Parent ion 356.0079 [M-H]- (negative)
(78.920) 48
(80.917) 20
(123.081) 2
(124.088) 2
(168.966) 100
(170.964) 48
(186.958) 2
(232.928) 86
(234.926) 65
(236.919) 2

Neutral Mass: 357.0147
Formula: C13H16BrN3O2S
Precursor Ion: C13H15BrN3O2S-
Diagnostic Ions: 78.920 = bromide
Rdbe: 7
Groups: sulfonamide, benzene ring, pyrazole, aryl bromide
Smiles: Cc1cc(Br)ccc1S(=O)(=O)Nc1cc(C(C)C)n[nH]1
Instrument: Bruker timsTOF Pro 2
Collision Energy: 40 eV
Ccs: 172.8
